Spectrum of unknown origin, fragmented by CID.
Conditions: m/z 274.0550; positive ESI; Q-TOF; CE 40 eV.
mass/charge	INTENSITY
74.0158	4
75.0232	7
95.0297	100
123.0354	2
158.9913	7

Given [M+H]+, one obtains M = 274.0550 - 1.0073 = 273.0477 Da.
formula_candidates=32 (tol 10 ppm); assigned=C11H12FNO4S; error=+2.3 ppm; rdbe=6
Can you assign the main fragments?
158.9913 C6H4FO2S+, loss of C5H9NO2
95.0297 C6H4F+, loss of C5H9NO4S
75.0232 C6H3+, loss of C5H10FNO4S
This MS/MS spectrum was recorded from O=C(O)C1CCN(S(=O)(=O)c2cccc(F)c2)C1, which has the formula C11H12FNO4S.
